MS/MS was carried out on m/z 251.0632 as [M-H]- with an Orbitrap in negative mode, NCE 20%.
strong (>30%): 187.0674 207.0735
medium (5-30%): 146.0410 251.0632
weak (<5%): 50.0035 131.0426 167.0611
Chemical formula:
C12H10F2N2O2
Assign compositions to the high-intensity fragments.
207.0735 C11H9F2N2-; 187.0674 C11H8FN2-
Please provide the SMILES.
c1ccc(-n2nc(C)c(C(=O)O)c2C(F)F)cc1
Compound:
5-(difluoromethyl)-3-methyl-1-phenyl-1H-pyrazole-4-carboxylic acid
